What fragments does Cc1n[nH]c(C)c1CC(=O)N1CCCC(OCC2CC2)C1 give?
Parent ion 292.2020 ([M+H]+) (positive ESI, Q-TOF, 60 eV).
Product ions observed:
#1 137.0722;2
#2 109.0766;100
#3 84.0810;22
#4 82.0653;5
#5 80.0497;3
#6 68.0499;13
CCS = 175.0
